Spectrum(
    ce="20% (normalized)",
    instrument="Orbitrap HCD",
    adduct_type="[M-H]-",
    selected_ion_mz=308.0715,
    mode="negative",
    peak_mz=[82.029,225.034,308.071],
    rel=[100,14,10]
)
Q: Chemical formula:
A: C13H15N3O4S
Q: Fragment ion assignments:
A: 225.034 C9H9N2O3S-, 82.029 C4H4NO-
Q: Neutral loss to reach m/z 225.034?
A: C4H5NO
Q: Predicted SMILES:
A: Cc1cc(C(=O)NCCc2ccc(S(N)(=O)=O)cc2)no1
